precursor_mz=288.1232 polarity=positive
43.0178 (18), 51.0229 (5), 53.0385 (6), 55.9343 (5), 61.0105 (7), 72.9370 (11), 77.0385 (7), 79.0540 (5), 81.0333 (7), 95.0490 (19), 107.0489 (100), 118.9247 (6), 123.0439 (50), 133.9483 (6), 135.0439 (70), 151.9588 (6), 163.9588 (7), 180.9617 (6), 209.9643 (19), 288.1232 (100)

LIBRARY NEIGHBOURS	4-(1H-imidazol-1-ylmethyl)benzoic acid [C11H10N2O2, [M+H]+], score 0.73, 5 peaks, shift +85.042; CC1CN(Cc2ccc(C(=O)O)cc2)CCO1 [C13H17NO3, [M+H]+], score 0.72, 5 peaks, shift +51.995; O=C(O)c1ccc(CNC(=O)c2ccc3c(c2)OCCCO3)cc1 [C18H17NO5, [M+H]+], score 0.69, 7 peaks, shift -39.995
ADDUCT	[M+H]+
NEUTRAL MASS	287.1158
FORMULA	C16H17NO4
GROUPS	carboxylic acid; amide; benzene ring; furan
SMILES	Cc1cc(C(=O)N(C)Cc2ccc(C(=O)O)cc2)c(C)o1
INSTRUMENT	Orbitrap ID-X, MSn scans merged into one pseudo-MS2
COLLISION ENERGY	merged NCE 15/20/40/60
